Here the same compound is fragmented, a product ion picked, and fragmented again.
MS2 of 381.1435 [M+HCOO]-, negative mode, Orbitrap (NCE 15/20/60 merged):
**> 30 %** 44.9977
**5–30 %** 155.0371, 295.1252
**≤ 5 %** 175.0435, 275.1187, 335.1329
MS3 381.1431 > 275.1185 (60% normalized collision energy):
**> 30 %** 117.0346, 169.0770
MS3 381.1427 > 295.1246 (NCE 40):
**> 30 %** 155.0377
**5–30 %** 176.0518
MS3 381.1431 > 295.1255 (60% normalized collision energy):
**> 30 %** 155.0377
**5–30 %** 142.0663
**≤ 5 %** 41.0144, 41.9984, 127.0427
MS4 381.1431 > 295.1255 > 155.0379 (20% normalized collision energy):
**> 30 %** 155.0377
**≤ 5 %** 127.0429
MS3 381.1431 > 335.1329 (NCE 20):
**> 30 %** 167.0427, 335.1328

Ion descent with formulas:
C19H20F3N2O3- -(CH5F3O2)-> C18H15N2O-
C19H20F3N2O3- -(CH4F2O2)-> C18H16FN2O-
C19H20F3N2O3- -(CH4F2O2)-> C18H16FN2O-
C19H20F3N2O3- -(CHFN)-> C18H19F2NO3-
{"formula": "C18H19F3N2O", "smiles": "NC(CNC(=O)CC(c1ccccc1)C(F)(F)F)c1ccccc1"}
